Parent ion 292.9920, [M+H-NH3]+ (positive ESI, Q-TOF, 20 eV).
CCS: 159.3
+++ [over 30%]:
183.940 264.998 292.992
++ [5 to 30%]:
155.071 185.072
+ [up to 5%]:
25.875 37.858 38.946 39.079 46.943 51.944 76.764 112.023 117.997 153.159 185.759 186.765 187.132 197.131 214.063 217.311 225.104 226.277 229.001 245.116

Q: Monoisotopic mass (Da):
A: 309.0113
Q: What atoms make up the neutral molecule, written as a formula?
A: C12H12BrN3O2
Q: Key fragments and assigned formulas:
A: 264.998 C11H10BrN2O+, 185.072 C11H9N2O+, 183.940 C6H3BrNO+
Q: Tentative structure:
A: c1nc(C(=O)N2CC3CC2(C(N)=O)C3)ccc1Br
